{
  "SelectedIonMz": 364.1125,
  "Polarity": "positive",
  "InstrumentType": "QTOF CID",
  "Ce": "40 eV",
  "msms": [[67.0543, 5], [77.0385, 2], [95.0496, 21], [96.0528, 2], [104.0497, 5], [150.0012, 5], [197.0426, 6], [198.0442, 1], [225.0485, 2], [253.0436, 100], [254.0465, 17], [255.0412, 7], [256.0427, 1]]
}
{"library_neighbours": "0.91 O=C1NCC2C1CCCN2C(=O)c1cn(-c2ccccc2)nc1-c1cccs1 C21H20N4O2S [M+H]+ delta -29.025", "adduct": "[M+H]+", "neutral_mass": "363.1041", "candidate_formulas": "C20H17N3O2S (+3.0 ppm), C12H18F5N3O2S (+3.4 ppm), C12H16ClF2N7O2 (+8.3 ppm); 105 CHNOPSFCl formulas within 10 ppm", "formula": "C20H17N3O2S", "fragments": "253.0436 C14H9N2OS+; 95.0496 C6H7O+; 67.0543 C5H7+", "smiles": "O=C(NCCc1ccco1)c1cn(-c2ccccc2)nc1-c1cccs1"}
